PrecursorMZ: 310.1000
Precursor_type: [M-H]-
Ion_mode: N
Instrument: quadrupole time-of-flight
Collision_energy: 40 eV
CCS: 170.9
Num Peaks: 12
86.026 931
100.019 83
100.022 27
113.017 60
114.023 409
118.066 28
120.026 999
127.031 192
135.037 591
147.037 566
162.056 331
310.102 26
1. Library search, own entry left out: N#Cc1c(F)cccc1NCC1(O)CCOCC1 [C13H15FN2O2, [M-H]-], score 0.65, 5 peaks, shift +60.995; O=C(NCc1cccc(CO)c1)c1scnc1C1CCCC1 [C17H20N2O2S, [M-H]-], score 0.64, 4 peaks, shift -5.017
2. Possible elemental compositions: C8H16F2N7O2P (+0.5 ppm), C17H14FN3O2 (+0.9 ppm), C20H13N3O (+4.5 ppm); 39 CHNOPSFCl formulas within 10 ppm
3. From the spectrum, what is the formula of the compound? C17H14FN3O2
4. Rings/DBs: 12
5. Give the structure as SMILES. N#Cc1c(F)cccc1NCc1cccc(N2CCOC2=O)c1
